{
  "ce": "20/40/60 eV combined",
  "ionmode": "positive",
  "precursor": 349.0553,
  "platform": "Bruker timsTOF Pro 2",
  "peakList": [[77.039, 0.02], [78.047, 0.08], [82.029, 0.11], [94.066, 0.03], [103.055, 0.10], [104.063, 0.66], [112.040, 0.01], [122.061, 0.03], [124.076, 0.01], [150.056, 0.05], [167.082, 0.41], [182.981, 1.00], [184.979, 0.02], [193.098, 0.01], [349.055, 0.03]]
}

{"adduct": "[M+H]+", "formula": "C16H17BrN2O2", "smiles": "C1(C(=O)NC(C)c2ccc(Br)cc2)(c2cc(C)no2)CC1"}
